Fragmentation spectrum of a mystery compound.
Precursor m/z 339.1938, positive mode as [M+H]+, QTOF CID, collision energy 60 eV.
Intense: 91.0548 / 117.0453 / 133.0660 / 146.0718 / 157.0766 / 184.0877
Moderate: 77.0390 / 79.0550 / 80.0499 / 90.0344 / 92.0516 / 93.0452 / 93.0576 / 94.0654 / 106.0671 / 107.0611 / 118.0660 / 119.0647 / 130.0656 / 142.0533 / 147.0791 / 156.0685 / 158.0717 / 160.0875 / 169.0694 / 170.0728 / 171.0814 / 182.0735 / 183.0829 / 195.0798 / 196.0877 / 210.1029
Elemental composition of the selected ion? C18H23N6O+
Which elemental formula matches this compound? C18H22N6O
Unsaturation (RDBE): 11
Which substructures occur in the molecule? methoxy, aniline nitrogen, nitrile, pyridine, pyrrolidine
Structure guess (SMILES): COCc1n[nH]c(C2CN(c3nc(C#N)ccc3C)CC2C2CC2)n1
